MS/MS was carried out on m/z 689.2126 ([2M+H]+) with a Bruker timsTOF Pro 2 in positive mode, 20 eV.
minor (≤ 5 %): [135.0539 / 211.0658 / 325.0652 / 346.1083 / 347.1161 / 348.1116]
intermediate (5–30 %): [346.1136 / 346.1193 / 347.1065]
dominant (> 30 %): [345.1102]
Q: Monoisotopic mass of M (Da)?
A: 344.1040
Q: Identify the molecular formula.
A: C17H17ClN4O2
Q: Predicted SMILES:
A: c1cnccc1CNC(=O)NC1CCN(c2ccc(Cl)cc2)C1=O
